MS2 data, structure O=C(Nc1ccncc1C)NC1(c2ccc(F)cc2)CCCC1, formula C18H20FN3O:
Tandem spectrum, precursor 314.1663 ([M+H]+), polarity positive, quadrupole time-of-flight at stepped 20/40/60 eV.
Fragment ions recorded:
large [over 30%]: 109.077
medium [5 to 30%]: 135.056 [C7H7N2O+]; 314.167 [C18H21FN3O+]
small [up to 5%]: 92.050 [C6H6N+]; 108.069; 109.045 [C7H6F+]; 152.082 [C7H10N3O+]
Collision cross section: 174.4
